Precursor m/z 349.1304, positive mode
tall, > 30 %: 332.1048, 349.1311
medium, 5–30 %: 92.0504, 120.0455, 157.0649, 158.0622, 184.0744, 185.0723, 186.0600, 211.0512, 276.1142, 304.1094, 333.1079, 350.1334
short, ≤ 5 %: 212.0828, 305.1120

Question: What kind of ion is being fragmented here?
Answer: [M+H]+
Question: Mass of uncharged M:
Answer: 348.1222
Question: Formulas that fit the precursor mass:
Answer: C14H19F3N4OS (-0.1 ppm), C19H16N4O3 (+2.5 ppm), C18H21ClN2O3 (-2.7 ppm); 88 CHNOPSFCl formulas within 10 ppm
Question: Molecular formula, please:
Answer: C19H16N4O3
Question: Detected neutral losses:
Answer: H3N (ammonia) to 332.1048, CH3NO (formamide (or NH3 + CO)) to 304.1094
Question: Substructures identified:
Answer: amide; benzene ring; pyridine
Question: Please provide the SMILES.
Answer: Cc1ccc(C(=O)Nc2ccc(Oc3cccc(C(N)=O)c3)nc2)cn1
Question: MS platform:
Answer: Bruker timsTOF Pro 2
Question: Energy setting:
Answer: 20/40/60 eV combined
Question: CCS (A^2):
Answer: 176.0
